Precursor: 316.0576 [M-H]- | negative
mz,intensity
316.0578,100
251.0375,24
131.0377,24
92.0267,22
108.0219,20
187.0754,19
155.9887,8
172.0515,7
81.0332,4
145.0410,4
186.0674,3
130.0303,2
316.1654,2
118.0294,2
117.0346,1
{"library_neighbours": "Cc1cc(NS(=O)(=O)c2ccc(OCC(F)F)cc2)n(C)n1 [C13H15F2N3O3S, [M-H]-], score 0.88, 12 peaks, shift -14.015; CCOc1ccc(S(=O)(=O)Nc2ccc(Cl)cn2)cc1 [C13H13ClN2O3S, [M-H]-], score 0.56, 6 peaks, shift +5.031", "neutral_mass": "317.0646", "formula": "C12H13F2N3O3S", "fragments": "251.0375 C10H9N3O3S-", "groups": "sulfonamide, benzene ring, pyrazole", "smiles": "Cn1nccc1NS(=O)(=O)c1ccc(OCC(F)F)cc1", "instrument": "Bruker timsTOF Pro 2", "collision_energy": "20/40/60 eV combined", "ccs": "170.9"}
